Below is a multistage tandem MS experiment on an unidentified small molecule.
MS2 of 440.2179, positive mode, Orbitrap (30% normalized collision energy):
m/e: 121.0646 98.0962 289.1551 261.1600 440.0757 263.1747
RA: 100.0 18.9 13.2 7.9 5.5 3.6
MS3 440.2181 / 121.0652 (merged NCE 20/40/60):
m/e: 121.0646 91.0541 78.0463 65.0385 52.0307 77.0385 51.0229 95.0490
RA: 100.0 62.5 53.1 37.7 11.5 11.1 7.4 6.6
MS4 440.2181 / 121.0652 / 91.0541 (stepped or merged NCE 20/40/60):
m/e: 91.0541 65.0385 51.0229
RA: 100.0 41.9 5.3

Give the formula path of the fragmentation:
C24H30N3O5+, minus C16H21N3O4 gives C8H9O+, minus CH2O gives C7H7+
1. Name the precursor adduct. [M+H]+
2. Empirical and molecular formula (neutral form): C24H29N3O5
3. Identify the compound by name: N1-(2,3-DIHYDRO-1,4-BENZODIOXIN-6-YL)-N3-[(3-METHOXYPHENYL)METHYL]-3-METHYLPIPERIDINE-1,3-DICARBOXAMIDE
4. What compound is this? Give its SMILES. COc1cccc(CNC(=O)C2(C)CCCN(C(=O)Nc3ccc4c(c3)OCCO4)C2)c1
